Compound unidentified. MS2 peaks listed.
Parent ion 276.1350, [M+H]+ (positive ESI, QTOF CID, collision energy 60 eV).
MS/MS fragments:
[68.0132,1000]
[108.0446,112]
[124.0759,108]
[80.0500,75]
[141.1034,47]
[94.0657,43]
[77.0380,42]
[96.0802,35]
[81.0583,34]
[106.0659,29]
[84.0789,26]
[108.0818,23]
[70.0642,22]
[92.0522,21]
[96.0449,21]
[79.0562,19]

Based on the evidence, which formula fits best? C14H17N3O3
Report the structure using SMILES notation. O=C1NCC2C1CCCN2C(=O)c1conc1C1CC1
Molecule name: (4aR,7aS)-1-(3-cyclopropyl-1,2-oxazole-4-carbonyl)-octahydro-1H-pyrrolo[3,4-b]pyridin-5-one
